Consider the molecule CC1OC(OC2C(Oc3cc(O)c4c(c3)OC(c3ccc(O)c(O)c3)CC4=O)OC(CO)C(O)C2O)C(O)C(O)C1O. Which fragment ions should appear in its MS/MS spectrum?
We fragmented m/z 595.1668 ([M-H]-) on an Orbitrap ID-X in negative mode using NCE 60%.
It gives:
65.003(46) [C4HO-], 83.013(29) [C4H3O2-],
107.013(125) [C6H3O2-], 109.029(31) [C6H5O2-],
125.024(29) [C6H5O3-], 135.044(671) [C8H7O2-],
151.003(999) [C7H3O4-], 161.024(21) [C9H5O3-],
175.002(25) [C9H3O4-], 177.019(22) [C9H5O4-]
